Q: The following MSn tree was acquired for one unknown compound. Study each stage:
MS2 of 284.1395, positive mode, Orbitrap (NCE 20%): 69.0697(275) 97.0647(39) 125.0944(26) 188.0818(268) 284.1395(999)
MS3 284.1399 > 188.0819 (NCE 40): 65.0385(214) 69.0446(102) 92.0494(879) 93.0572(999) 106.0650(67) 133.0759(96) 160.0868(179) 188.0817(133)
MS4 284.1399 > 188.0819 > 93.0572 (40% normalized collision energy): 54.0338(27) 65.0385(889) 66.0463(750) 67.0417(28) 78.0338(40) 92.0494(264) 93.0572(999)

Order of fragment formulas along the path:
C16H18N3O2+ -(C6H8O)-> C10H10N3O+ -(C4H3N2O)-> C6H7N+
1. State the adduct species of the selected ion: [M+H]+
2. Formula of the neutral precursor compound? C16H17N3O2
3. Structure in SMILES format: O=C(Nc1ccc(Oc2cnccn2)cc1)C1CCCC1
